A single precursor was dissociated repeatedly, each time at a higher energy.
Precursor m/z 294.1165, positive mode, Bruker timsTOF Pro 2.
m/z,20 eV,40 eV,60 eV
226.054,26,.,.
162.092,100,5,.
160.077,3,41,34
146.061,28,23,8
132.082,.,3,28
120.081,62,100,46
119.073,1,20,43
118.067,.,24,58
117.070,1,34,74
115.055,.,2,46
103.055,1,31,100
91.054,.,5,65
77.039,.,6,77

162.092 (C10H12NO+) rules the low-energy spectrum, and 103.055 (C8H7+) rules the high-energy one.
{"adduct": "[M+H-CH3OH]+", "fragments": "226.054 C10H12NO3S+, 162.092 C10H12NO+, 160.077 C10H10NO+, 146.061 C9H8NO+, 132.082 C9H10N+, 120.081 C8H10N+, 119.073 C8H9N+, 117.070 C9H9+", "formula": "C16H23NO4S", "smiles": "COC(C)c1cccc(NC(=O)CS(=O)(=O)C2CCCC2)c1", "name": "2-(cyclopentanesulfonyl)-N-[3-(1-methoxyethyl)phenyl]acetamide"}
